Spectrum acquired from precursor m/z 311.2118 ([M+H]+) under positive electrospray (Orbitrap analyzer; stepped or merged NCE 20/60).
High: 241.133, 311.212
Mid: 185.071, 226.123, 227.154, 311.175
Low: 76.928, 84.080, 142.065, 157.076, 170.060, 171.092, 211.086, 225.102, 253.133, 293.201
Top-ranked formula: C20H26N2O
Write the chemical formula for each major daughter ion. 241.133 C15H17N2O+, 227.154 C15H19N2+, 185.071 C11H9N2O+
SMILES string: CCCCCNc1c2c(nc3ccccc13)CC(C)(C)CC2=O
